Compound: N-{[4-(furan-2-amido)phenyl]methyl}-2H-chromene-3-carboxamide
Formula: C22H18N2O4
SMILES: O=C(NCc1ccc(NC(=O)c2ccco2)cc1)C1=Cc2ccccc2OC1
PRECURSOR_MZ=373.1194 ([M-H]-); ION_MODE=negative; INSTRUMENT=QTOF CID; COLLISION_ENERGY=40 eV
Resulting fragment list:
103.0559 / 0.171; 131.0506 / 1.000; 174.0563 / 0.101
Ion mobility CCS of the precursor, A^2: 206.1
